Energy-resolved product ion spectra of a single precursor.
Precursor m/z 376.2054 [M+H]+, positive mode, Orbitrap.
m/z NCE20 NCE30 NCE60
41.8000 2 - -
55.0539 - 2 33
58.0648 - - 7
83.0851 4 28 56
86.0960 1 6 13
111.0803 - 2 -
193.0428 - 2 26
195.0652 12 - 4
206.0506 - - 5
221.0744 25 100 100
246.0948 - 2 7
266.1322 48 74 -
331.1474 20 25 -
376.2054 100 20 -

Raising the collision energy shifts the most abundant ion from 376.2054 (C20H30N3O2S+) to 221.0744 (C11H13N2OS+).
Write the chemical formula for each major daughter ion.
331.1474 C18H23N2O2S+, 266.1322 C13H20N3OS+, 221.0744 C11H13N2OS+, 193.0428 C9H9N2OS+, 86.0960 C5H12N+, 83.0851 C6H11+, 55.0539 C4H7+
Write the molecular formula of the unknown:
C20H29N3O2S
Which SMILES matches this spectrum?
COc1ccc2sc(N(CCCN(C)C)C(=O)C3CCCCC3)nc2c1
